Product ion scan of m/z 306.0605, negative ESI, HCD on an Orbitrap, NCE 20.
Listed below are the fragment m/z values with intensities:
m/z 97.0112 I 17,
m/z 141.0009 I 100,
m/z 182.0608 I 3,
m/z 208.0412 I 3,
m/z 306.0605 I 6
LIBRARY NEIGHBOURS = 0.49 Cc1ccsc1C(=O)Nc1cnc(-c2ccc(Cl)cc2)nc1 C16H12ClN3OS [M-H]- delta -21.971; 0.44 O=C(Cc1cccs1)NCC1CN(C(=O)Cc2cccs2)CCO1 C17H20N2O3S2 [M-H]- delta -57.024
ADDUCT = [M-H]-
FORMULA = C15H14FNO3S
FRAGMENTS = 141.0009 C6H5O2S-, 97.0112 C5H5S-
SMILES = Cc1ccc(C(=O)OCC(=O)Nc2ccc(C)c(F)c2)s1
